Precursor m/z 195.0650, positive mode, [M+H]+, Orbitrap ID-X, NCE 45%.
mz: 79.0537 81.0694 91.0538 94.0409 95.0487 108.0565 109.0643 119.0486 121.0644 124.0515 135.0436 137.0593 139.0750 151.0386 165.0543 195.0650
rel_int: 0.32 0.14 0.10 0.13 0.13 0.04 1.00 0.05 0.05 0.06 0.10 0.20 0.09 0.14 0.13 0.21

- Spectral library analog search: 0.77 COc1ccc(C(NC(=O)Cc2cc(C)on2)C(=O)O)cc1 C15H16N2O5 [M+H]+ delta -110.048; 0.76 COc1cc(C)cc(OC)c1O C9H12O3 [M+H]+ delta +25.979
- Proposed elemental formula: C10H10O4
- Resolved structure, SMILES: COc1cc2c(c(OC)c1)C(=O)OC2
- Library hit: 5,7-Dimethoxyphthalide
- Which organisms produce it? Helichrysum italicum
